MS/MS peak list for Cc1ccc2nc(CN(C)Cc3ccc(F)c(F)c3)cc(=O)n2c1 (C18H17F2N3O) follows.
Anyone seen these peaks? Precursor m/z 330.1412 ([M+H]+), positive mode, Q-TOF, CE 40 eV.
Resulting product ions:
|mass/charge|Relative|annotation|
|---:|---:|---:|
|127.0359|100|C7H5F2+|
|188.0825|38|C10H10N3O+|
|146.0847|27||
|271.1049|14||
|160.0877|13||
|299.1006|11|C17H13F2N2O+|
|173.0714|8|C10H9N2O+|
|203.1057|7|C11H13N3O+|
|174.1036|5||
|222.0733|5||
|194.0784|5||
|101.0204|4||
|172.0639|3|C10H8N2O+|
|145.0767|3||
|107.0297|3|C7H4F+|
|133.0764|3|C8H9N2+|
